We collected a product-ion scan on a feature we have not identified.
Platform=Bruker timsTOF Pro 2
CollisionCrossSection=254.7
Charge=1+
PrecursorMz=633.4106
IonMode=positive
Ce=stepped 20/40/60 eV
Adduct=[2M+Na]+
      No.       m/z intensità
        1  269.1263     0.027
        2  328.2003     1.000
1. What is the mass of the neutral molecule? 305.2103
2. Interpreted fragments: 328.2003 C17H27N3NaO2+
3. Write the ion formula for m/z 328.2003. C17H27N3NaO2+
4. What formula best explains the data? C17H27N3O2
5. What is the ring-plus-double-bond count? 6
6. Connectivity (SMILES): CCCNC(=O)NC(C)(C)C(=O)NCCCc1ccccc1
